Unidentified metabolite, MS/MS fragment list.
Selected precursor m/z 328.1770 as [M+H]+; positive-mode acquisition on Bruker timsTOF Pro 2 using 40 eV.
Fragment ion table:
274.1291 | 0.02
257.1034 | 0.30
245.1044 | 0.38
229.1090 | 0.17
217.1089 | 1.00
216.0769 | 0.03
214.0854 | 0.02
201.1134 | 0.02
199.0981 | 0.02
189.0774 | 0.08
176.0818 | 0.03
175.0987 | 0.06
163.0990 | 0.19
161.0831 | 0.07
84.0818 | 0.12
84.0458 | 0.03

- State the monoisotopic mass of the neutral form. 327.1695
- Identify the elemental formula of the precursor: C17H22N5O2+
- Main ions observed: 257.1034 C13H13N4O2+; 245.1044 C12H13N4O2+; 217.1089 C11H13N4O+
- Can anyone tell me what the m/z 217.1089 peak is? C11H13N4O+
- What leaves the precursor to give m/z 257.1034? C4H9N
- Formula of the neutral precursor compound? C17H21N5O2
- Double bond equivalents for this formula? 10
- Key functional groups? amide; lactam; pyridine; pyrazole
- What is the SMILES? Cc1nn(C)c2ncc(NC(=O)C3CC(=O)N(CC4CC4)C3)cc12
